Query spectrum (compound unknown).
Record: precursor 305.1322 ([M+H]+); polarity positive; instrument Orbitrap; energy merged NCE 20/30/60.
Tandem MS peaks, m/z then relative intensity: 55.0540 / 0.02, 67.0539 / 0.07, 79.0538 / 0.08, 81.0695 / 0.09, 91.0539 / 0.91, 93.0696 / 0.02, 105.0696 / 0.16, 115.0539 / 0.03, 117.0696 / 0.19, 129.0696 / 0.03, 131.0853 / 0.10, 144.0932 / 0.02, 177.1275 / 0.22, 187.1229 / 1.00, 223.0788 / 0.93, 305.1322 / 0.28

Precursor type [M+H]+; M(neutral) = 305.1322 - 1.0073 = 304.1249 Da.
My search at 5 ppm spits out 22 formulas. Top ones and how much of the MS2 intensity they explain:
C14H14F2N6 +0.4 ppm, 94%
C7H22FN6O2PS +0.9 ppm, 74%
C16H20N2O2S +1.2 ppm, 100%
C11H15F3N6O -3.4 ppm, 76%
Note: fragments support C16H20N2O2S best. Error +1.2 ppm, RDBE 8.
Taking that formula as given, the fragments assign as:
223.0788 C12H15O2S+, loss of C4H6N2
131.0853 C10H11+, loss of C6H10N2O2S
117.0696 C9H9+, loss of C7H12N2O2S
105.0696 C8H9+, loss of C8H12N2O2S
91.0539 C7H7+, loss of C9H14N2O2S; benzyl/tropylium
81.0695 C6H9+, loss of C10H12N2O2S
79.0538 C6H7+, loss of C10H14N2O2S
Parts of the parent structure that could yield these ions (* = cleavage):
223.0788 *S(=O)(=O)c1ccc(C2CCCCC2)cc1
81.0695 *C1CCCCC1
79.0538 *c1ccc(*)cc1
Name: 1-[(4-cyclohexylphenyl)sulfonyl]-3-methylpyrazole; Formula: C16H20N2O2S; SMILES: C1CCCCC1c1ccc(S(=O)(=O)n2ccc(C)n2)cc1
